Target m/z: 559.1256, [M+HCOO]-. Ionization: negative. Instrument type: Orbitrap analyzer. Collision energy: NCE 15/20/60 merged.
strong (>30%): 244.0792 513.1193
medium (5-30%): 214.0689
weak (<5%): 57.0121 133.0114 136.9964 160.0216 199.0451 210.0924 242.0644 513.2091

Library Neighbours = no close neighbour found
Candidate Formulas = C25H21F3N4O3S (-2.4 ppm), C24H29Cl2F5S (-2.6 ppm), C26H25F2N2O3PS (-3.4 ppm), C18H30ClF3O9S (+4.4 ppm), C14H33Cl2N6O6PS (-4.5 ppm); 275 CHNOPSFCl formulas within 5 ppm
Formula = C25H21F3N4O3S
Precursor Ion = C26H22F3N4O5S-
Fragments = 513.1193 C25H20F3N4O3S-, 136.9964 C3F3N2O-
Neutral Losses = CH2O2 (formic acid from the adduct) to 513.1193
Smiles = O=C(NCC1(c2nc(-c3ccccc3)cs2)CCOCC1)c1cccc(-c2noc(C(F)(F)F)n2)c1
